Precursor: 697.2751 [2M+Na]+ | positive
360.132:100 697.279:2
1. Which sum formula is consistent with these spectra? C19H19N3O3
2. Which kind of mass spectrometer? Bruker timsTOF Pro 2
3. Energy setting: 20 eV
4. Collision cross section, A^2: 282.2
